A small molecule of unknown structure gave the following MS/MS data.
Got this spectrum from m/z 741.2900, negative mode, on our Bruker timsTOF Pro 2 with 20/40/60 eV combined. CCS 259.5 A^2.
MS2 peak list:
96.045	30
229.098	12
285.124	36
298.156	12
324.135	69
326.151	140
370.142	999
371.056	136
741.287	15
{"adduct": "[2M-H]-", "formula": "C19H21N3O5", "smiles": "Cc1nc(C)c(C(=O)Nc2cccc(C(=O)N3CCCCC3C(=O)O)c2)o1"}
